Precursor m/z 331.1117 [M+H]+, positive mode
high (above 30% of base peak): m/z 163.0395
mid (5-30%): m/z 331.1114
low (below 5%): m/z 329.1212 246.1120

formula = C17H18N2O3S
fragments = 163.0395 C9H7O3+
smiles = O=C(c1ccc2c(c1)OCCO2)N1CCCCC1c1nccs1
instrument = Bruker timsTOF Pro 2
collision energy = 20 eV
ccs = 175.3
